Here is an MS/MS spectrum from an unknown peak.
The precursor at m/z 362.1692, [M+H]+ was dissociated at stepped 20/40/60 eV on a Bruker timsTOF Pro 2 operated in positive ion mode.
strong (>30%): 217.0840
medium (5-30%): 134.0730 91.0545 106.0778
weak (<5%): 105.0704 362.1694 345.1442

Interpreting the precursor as [M+H]+ gives M = 362.1692 - 1.0073, i.e. 361.1619 Da.
Of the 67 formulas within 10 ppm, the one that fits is C16H22F3N3O3 (+1.7 ppm, RDBE 6).
How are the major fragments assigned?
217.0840 C11H12F3O+, loss of C5H11N3O2
91.0545 C7H7+, loss of C9H16F3N3O3; benzyl/tropylium
Substructure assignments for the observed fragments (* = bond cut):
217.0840 *Cc1cc(C)c(OCC(F)(F)F)c(C)c1
The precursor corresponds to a C16H22F3N3O3 species with structure Cc1cc(CN(C)C(C)C(=O)NC(N)=O)cc(C)c1OCC(F)(F)F.
